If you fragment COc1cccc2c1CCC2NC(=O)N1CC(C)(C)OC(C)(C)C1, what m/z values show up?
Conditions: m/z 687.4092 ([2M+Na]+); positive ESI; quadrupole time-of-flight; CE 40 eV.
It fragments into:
strong (>30%): 355.200
Collision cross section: 258.8
